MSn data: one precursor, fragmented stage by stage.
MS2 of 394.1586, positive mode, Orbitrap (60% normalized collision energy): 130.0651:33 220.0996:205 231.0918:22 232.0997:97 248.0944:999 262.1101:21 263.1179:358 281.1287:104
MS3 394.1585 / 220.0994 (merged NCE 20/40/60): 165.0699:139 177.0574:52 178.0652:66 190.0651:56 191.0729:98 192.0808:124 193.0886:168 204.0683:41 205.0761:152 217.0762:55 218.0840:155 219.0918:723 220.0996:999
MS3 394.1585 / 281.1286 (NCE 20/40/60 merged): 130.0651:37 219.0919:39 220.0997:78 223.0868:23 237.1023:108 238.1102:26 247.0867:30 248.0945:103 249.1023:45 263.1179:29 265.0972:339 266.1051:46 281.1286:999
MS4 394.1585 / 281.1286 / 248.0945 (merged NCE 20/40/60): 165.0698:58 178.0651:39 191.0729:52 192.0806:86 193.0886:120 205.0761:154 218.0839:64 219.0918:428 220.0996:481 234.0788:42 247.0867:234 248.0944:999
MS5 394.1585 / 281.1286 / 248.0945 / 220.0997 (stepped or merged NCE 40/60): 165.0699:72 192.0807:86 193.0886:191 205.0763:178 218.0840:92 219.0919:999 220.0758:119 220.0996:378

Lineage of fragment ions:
C22H24N3O2S+, minus C7H12NO2S gives C15H12N2+
What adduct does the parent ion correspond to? [M+H]+. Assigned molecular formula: C22H23N3O2S. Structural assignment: COc1cccc(Nc2cc(C(=O)N3CCSCC3)nc3ccc(C)cc23)c1. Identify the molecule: N-(3-METHOXYPHENYL)-6-METHYL-2-(THIOMORPHOLINE-4-CARBONYL)QUINOLIN-4-AMINE.
